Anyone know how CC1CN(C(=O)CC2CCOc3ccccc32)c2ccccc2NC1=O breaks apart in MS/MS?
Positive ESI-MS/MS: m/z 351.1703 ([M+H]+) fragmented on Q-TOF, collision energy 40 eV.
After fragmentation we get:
133.065 999 C9H9O+
121.076 630 C7H9N2+
159.092 295 C10H11N2+
105.070 284 C8H9+
177.102 154 C10H13N2O+
131.049 101 C9H7O+
69.033 41 C4H5O+
94.065 39 C6H8N+
149.108 25 C9H13N2+
77.039 21 C6H5+
